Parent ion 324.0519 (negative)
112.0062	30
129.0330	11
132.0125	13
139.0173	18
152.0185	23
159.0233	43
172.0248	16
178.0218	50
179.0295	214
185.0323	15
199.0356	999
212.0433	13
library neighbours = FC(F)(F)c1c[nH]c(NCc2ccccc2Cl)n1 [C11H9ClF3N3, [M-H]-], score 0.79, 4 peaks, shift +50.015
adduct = [M-H]-
neutral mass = 325.0594
formula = C15H11ClF3N3
class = Organoheterocyclic compounds > Benzimidazoles
smiles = Nc1nc2cc(C(F)(F)F)ccc2n1Cc1ccc(Cl)cc1
instrument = Orbitrap ID-X
collision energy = 60% (normalized)
